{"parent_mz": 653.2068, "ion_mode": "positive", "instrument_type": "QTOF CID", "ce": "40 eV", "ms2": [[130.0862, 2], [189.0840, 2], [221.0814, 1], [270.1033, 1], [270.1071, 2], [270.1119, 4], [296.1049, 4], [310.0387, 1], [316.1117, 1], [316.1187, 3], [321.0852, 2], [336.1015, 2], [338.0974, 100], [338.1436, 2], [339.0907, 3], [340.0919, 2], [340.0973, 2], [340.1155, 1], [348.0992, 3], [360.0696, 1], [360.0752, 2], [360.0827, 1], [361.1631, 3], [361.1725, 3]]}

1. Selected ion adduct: [2M+Na]+
2. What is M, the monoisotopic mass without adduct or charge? 315.1082
3. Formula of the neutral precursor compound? C15H16F3NO3
4. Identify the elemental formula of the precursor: C30H32F6N2NaO6+
5. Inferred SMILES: O=C(Cc1cccc(C(F)(F)F)c1)NC1(C(=O)O)CCCC1
